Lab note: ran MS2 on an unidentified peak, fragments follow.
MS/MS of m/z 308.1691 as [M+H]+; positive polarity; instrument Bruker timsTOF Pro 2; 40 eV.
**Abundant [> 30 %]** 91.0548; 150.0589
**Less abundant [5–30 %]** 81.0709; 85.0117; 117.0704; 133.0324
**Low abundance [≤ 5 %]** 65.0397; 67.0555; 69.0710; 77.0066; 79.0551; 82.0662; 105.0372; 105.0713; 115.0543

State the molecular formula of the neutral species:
C17H25NO2S
Identify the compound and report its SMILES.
O=S1(=O)CCCC1CNC1CCC(Cc2ccccc2)C1
